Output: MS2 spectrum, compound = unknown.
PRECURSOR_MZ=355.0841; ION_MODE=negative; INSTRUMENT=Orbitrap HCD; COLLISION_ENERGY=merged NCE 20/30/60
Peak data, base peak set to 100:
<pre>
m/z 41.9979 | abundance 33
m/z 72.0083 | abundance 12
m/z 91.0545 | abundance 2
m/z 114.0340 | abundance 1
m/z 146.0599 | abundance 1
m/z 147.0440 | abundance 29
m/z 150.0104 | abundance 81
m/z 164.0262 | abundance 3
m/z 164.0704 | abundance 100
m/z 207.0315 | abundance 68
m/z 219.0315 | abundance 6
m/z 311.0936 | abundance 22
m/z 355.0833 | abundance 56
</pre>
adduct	[M-H]-
formula	C19H17ClN2O3
smiles	O=C(Cn1ccc2ccc(Cl)cc21)NC(Cc1ccccc1)C(=O)O
